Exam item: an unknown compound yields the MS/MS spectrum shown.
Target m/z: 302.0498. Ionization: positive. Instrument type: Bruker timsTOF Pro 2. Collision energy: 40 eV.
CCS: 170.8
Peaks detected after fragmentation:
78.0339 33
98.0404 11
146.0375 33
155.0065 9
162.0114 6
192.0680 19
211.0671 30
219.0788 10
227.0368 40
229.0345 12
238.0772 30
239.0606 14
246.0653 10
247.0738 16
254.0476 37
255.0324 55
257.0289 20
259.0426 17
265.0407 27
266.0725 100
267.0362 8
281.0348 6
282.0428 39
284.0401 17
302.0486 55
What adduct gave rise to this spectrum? [M+H]+
Which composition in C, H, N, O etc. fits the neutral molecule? C15H9ClFN3O
Structural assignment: O=c1[nH]c(C=Cc2c(F)cccc2Cl)nc2cnccc12
